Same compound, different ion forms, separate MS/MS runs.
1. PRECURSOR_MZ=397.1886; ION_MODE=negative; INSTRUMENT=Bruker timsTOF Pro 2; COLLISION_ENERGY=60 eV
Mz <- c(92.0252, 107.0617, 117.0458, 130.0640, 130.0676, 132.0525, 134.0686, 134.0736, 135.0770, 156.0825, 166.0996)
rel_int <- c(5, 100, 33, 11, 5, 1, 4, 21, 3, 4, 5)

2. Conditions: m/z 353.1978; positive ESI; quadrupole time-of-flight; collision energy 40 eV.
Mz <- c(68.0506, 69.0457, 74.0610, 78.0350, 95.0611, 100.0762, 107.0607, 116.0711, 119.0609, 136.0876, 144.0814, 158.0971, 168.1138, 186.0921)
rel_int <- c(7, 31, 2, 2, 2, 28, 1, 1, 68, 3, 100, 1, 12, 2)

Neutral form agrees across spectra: 352.1904 from 397.1886 as [M+HCOO]-; 352.1905 from 353.1978 as [M+H]+.
Q: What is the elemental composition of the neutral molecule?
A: C20H24N4O2
Q: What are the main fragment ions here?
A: from the [M+HCOO]- precursor, 134.0736 C7H8N3-, 130.0676 C9H8N-, 117.0458 C7H5N2-, 107.0617 C6H7N2-, 92.0252 C4H2N3-
Q: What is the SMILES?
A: COC1CC(c2ncc[nH]2)N(C(=O)CCc2c[nH]c3c(C)cccc23)C1
